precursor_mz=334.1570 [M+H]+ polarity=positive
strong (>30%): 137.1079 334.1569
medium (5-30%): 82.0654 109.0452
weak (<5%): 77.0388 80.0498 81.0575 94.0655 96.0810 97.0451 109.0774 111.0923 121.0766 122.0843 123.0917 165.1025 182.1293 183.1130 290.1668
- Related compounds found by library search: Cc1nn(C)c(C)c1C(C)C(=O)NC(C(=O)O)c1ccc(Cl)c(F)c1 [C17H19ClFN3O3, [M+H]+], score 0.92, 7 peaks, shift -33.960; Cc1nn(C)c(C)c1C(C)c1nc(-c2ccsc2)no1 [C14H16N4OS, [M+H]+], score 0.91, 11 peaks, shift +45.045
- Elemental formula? C17H20FN3O3
- Elucidated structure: Cc1nn(C)c(C)c1C(C)C(=O)NC(C(=O)O)c1ccccc1F
- Instrument: Bruker timsTOF Pro 2
- CE: stepped 20/40/60 eV
- CCS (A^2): 179.8
